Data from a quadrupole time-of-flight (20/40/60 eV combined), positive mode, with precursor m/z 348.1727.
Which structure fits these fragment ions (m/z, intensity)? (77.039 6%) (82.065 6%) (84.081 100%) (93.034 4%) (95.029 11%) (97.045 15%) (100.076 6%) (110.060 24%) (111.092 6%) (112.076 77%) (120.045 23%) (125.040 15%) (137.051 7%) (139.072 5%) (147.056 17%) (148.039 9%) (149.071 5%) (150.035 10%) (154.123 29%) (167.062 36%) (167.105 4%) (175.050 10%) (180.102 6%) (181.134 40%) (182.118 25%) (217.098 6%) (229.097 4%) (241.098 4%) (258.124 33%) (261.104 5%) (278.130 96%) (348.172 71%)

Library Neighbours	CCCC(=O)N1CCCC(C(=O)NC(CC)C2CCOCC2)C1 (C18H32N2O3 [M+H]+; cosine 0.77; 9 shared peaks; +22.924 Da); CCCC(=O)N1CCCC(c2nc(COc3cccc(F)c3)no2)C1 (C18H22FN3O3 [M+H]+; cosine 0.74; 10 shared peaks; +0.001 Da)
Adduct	[M+H]+
Neutral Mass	347.1645
Formula	C18H22FN3O3
Fragments	278.130 C14H17FN3O2+, 112.076 C6H10NO+, 84.081 C5H10N+
Smiles	CCCC(=O)N1CCCC(c2nc(COc3ccccc3F)no2)C1
Name	1-(3-{3-[(2-fluorophenoxy)methyl]-1,2,4-oxadiazol-5-yl}piperidin-1-yl)butan-1-one
